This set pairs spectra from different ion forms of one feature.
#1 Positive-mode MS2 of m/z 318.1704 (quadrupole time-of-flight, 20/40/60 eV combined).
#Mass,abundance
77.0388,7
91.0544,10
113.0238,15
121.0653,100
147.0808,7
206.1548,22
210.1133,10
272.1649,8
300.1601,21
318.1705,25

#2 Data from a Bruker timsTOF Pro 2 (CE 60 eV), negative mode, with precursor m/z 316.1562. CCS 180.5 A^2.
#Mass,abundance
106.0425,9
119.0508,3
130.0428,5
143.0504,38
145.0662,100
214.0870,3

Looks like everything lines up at 317.1631 from 318.1704 as [M+H]+; 317.1635 from 316.1562 as [M-H]- neutral.
formula	C18H23NO4
fragments	from the [M+H]+ precursor, 300.1601 C18H22NO3+; 210.1133 C11H16NO3+; 206.1548 C13H20NO+; 121.0653 C8H9O+; 113.0238 C5H5O3+
smiles	O=C(O)C1CC1C(=O)N1CCCCC1Cc1ccc(OC)cc1
